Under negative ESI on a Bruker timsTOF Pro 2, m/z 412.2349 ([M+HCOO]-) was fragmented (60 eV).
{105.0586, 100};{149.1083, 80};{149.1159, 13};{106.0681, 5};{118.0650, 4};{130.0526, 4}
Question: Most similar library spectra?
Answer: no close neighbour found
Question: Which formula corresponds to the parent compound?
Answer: C21H29N5O
Question: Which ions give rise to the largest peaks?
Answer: 149.1083 C9H13N2-, 118.0650 C8H8N-, 106.0681 C7H8N-, 105.0586 C7H7N-
Question: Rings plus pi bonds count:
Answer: 10
Question: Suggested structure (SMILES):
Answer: CN(C)Cc1cccc(NC(=O)NC2CCN(Cc3ccccn3)CC2)c1
